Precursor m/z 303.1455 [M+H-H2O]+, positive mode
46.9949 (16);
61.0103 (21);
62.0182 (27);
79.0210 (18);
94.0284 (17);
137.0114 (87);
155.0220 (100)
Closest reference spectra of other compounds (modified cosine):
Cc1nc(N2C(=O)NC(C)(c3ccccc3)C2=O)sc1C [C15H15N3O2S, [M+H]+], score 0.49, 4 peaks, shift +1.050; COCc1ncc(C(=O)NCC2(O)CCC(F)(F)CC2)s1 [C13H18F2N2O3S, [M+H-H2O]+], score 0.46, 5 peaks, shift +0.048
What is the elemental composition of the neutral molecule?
C15H20N4O4
How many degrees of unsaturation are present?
8
MS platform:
Orbitrap ID-X
Which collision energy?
NCE 60%
